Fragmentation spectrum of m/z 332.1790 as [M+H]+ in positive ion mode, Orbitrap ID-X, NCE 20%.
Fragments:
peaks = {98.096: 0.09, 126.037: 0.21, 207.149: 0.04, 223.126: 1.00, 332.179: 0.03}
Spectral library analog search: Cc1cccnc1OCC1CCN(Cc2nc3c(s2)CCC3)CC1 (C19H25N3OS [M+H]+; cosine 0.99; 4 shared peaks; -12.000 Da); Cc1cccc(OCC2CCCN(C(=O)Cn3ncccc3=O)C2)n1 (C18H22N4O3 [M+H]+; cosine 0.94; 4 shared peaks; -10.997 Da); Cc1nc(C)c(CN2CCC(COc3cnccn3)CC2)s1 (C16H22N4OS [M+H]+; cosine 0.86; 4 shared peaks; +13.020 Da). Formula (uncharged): C18H25N3OS. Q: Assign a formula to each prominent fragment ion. 223.126 C12H19N2S+; 207.149 C12H19N2O+; 126.037 C6H8NS+; 98.096 C6H12N+. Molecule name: 4-({1-[(2,4-dimethyl-1,3-thiazol-5-yl)methyl]piperidin-3-yl}methoxy)-2-methylpyridine. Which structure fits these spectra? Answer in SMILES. c1cnc(C)cc1OCC1CCCN(Cc2sc(C)nc2C)C1.
